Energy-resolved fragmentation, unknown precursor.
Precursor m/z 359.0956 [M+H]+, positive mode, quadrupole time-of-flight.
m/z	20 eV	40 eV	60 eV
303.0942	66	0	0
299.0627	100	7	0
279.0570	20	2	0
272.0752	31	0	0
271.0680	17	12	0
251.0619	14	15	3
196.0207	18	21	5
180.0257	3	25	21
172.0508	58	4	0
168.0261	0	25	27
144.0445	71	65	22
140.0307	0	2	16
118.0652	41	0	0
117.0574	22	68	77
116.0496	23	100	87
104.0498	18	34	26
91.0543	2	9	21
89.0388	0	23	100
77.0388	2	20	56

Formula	C17H12F2N4O3
Smiles	COC(=O)c1cc(NC(=O)c2cn(-c3ccccc3)nn2)c(F)cc1F
Name	methyl 2,4-difluoro-5-(1-phenyl-1H-1,2,3-triazole-4-amido)benzoate
